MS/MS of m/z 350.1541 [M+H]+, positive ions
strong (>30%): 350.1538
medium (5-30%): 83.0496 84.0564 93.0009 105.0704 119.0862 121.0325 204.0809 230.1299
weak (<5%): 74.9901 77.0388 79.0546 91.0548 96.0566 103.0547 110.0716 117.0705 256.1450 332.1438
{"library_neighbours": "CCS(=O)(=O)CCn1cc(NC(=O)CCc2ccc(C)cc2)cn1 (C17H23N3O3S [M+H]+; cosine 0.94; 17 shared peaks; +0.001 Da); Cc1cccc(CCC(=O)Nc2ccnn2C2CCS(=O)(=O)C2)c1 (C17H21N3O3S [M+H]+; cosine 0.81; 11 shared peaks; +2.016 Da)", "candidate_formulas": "C17H20F5NO (+0.9 ppm), C17H23N3O3S (+2.3 ppm), C17H23F4NS (-5.5 ppm); 60 CHNOPSFCl formulas within 10 ppm", "formula": "C17H23N3O3S", "diagnostic_ions": "91.0548 = benzyl/tropylium", "groups": "amide; sulfone; benzene ring; pyrazole", "smiles": "CCS(=O)(=O)CCn1cc(NC(=O)CCc2cccc(C)c2)cn1", "name": "N-{1-[2-(ethanesulfonyl)ethyl]-1H-pyrazol-4-yl}-3-(3-methylphenyl)propanamide", "instrument": "Bruker timsTOF Pro 2", "collision_energy": "20/40/60 eV combined", "ccs": "186.4"}
